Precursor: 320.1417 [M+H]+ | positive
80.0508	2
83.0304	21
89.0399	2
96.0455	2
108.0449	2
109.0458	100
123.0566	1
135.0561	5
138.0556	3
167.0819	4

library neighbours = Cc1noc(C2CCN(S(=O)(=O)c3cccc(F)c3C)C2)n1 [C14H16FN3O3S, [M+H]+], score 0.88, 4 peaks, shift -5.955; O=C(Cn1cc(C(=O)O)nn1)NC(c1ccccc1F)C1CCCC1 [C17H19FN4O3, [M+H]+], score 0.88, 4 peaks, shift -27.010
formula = C16H18FN3O3
precursor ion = C16H19FN3O3+
smiles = COC(=O)c1c(C)nn(CC(=O)NCc2ccccc2F)c1C
name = methyl 1-({[(2-fluorophenyl)methyl]carbamoyl}methyl)-3,5-dimethyl-1H-pyrazole-4-carboxylate
instrument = Bruker timsTOF Pro 2
collision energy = 60 eV
